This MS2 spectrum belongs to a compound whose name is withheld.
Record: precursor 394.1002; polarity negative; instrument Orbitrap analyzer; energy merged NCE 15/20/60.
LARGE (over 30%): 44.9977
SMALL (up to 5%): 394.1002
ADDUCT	[M+HCOO]-
FORMULA	C17H20ClN3OS
SMILES	O=C(NCc1ccc(Cl)cc1)NC1CCN(Cc2ccsc2)C1
